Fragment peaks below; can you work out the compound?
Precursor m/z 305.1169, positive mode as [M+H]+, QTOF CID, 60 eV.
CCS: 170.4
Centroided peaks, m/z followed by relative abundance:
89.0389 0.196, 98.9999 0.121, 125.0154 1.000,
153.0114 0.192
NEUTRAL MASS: 304.1091
PRECURSOR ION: C15H18ClN4O+
FRAGMENTS: 153.0114 C8H6ClO+; 125.0154 C7H6Cl+; 89.0389 C7H5+
DIAGNOSTIC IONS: 125.0154 = chlorobenzyl
FORMULA: C15H17ClN4O
RDBE: 9
GROUPS: amide; benzene ring; piperidine; aryl chloride
SMILES: N1(C(=O)c2cc(C)cc(Cl)c2)CCC(n2ccnn2)CC1
